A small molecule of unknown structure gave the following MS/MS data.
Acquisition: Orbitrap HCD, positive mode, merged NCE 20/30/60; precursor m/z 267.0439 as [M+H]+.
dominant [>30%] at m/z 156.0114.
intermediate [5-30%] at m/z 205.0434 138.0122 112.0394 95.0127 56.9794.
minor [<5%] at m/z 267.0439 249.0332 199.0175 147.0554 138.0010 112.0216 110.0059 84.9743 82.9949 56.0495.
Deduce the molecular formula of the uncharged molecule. C11H10N2O4S. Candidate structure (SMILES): O=C(O)c1csc(CCNC(=O)c2ccco2)n1.
